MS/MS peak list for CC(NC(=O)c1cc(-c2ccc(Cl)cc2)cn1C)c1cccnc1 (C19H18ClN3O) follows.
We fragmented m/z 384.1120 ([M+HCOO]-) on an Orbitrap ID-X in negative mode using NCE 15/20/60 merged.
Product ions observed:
**big peaks [> 30 %]** 338.1067	44.9977
**mid-size peaks [5–30 %]** 190.0430
**small peaks [≤ 5 %]** 147.0558
